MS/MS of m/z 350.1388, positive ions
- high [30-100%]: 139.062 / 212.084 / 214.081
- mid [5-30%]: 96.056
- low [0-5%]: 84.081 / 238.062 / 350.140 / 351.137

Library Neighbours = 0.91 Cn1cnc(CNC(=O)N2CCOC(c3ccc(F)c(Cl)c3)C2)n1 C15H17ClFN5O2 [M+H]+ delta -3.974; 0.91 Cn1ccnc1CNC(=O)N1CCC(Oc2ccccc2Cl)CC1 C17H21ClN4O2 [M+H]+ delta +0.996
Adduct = [M+H]+
Formula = C16H20ClN5O2
Fragments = 212.084 C11H15ClNO+, 139.062 C5H7N4O+, 96.056 C4H6N3+, 84.081 C5H10N+
Groups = urea; benzene ring; piperidine; aryl chloride
Smiles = Cn1ncnc1CNC(=O)N1CCC(Oc2ccccc2Cl)CC1
Instrument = Bruker timsTOF Pro 2
Collision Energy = 20 eV
Ccs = 177.8
